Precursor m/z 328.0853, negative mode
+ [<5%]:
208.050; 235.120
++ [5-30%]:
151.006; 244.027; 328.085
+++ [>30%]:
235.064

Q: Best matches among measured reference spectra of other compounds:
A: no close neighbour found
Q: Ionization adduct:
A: [M-H]-
Q: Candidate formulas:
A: C17H16ClN3O2 (-1.6 ppm), C15H20FNO2S2 (+1.9 ppm), C18H11N5O2 (+4.0 ppm), C13H17FN3O4P (-4.5 ppm); 28 CHNOPSFCl formulas within 5 ppm
Q: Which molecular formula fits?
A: C17H16ClN3O2
Q: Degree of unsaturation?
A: 11
Q: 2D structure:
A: c1ccc2oc(-c3ccc(NC(=O)CCCC)cc3Cl)nc2n1
Q: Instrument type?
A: Orbitrap ID-X
Q: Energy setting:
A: 45% (normalized)
